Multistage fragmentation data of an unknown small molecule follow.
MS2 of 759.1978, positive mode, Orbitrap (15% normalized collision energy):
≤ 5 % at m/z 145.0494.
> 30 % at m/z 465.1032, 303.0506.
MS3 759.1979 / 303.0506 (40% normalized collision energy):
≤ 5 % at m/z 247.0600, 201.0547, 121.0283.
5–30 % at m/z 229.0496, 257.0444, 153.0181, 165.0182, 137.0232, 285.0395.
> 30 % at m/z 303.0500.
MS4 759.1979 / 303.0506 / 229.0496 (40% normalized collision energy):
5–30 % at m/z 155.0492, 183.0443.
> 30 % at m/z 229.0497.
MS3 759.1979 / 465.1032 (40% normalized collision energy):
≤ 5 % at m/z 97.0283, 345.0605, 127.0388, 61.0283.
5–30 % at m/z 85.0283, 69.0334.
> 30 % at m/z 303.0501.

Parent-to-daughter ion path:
C32H39O21+, minus C17H28O14 gives C15H11O7+
C32H39O21+, minus C11H18O9 gives C21H21O12+
Adduct: [M+H]+
Formula: C32H38O21
Smiles: O=c1c(OC2OC(CO)C(O)C(OC3OC(CO)C(O)C(O)C3OC3OCC(O)C(O)C3O)C2O)c(-c2ccc(O)c(O)c2)oc2cc(O)cc(O)c12
